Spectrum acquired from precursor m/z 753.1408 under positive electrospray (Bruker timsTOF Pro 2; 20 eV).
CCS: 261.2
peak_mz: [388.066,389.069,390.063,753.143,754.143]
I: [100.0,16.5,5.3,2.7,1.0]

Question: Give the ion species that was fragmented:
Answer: [2M+Na]+
Question: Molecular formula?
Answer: C17H19NO4S2
